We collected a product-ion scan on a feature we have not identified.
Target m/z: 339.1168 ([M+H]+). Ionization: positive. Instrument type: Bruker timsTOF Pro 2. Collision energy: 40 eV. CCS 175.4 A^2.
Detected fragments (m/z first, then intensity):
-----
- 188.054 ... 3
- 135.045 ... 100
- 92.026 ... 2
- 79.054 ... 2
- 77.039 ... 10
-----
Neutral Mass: 338.1089
Precursor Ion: C19H19N2O2S+
Formula: C19H18N2O2S
Name: 2-[1-(2-methoxybenzoyl)pyrrolidin-2-yl]-1,3-benzothiazole
Smiles: COc1ccccc1C(=O)N1CCCC1c1nc2ccccc2s1
